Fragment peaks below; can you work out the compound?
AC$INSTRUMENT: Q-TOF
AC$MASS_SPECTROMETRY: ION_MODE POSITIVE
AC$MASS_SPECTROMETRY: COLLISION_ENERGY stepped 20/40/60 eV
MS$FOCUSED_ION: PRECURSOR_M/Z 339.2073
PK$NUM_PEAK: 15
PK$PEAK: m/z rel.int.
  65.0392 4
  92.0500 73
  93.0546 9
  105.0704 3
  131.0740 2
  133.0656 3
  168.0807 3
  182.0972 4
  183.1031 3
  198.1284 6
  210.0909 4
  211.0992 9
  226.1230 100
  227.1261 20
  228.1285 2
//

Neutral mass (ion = [M+H]+): 339.2073 - 1.0073 = 338.2000 Da.
Accurate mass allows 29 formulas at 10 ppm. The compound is C21H26N2O2 (+1.8 ppm, 10 rings plus double bonds).
Candidate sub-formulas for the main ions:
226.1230 C15H16NO+, loss of C6H11NO
211.0992 C14H13NO+, loss of C7H14NO
210.0909 C14H12NO+, loss of C7H15NO
198.1284 C14H16N+, loss of C7H11NO2
182.0972 C13H12N+, loss of C8H15NO2
92.0500 C6H6N+, loss of C15H21NO2
65.0392 C5H5+, loss of C16H22N2O2
The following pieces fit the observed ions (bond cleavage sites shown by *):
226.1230 *Cc1cc(C)c(OCc2ccccn2)c(C)c1
211.0992 *c1cc(C)c(OCc2ccccn2)c(C)c1
210.0909 *c1cc(C)c(OCc2ccccn2)c(C)c1
198.1284 *c1c(C)cc(CN2CC3C(*)C3C2)cc1C
Name: [(1R,5S,6R)-3-({3,5-dimethyl-4-[(pyridin-2-yl)methoxy]phenyl}methyl)-3-azabicyclo[3.1.0]hexan-6-yl]methanol; Formula: C21H26N2O2; SMILES: Cc1cc(CN2CC3C(CO)C3C2)cc(C)c1OCc1ccccn1
